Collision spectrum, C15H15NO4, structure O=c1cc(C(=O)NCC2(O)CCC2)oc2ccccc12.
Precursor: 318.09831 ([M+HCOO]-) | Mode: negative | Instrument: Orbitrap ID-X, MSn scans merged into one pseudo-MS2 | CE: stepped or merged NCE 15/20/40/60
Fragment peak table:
41.99834 = 30, 44.99774 = 6, 98.06119 = 4, 101.03971 = 14, 126.05605 = 64, 135.04516 = 2, 145.02948 = 100, 272.09288 = 73
